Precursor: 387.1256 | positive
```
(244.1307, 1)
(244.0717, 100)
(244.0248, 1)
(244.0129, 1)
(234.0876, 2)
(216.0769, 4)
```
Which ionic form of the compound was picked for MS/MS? [M+H]+
Formula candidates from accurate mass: C19H16F2N4O3 (-1.9 ppm), C13H21ClF6N2O2 (-3.2 ppm), C13H21ClF2N4O5 (+3.8 ppm); 75 CHNOPSFCl formulas within 5 ppm
From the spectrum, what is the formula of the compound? C19H16F2N4O3
What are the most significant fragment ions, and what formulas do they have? 244.0717 C12H10N3O3+, 216.0769 C11H10N3O2+
How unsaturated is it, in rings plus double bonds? 13
Elucidated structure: O=C(Cn1cc(-c2nc(C3CC3)no2)ccc1=O)NCc1ccc(F)cc1F
MS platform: Orbitrap ID-X
Energy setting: NCE 20
